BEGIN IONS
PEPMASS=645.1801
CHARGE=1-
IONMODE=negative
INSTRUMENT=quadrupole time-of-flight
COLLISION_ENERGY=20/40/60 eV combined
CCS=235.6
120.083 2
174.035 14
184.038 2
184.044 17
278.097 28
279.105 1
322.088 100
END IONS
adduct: [2M-H]-
formula: C14H17N3O4S
fragments: 184.044 C8H10NO2S-
groups: carboxylic acid; sulfonamide; benzene ring; pyrazole
smiles: Cc1cc(C(=O)O)cc(S(=O)(=O)NCc2cnn(C)c2)c1C
